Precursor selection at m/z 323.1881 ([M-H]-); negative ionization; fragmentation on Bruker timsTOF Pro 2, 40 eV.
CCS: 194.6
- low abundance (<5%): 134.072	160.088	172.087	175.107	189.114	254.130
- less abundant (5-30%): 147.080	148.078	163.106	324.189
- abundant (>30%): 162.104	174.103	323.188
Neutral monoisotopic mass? 324.1950. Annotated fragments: 174.103 C10H12N3-; 162.104 C9H12N3-; 148.078 C9H10NO-; 147.080 C10H11O-. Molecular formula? C19H24N4O. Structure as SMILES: Cc1cc(C)cc(C(=O)N2CCC(c3n[nH]c(C4CC4)n3)CC2)c1.
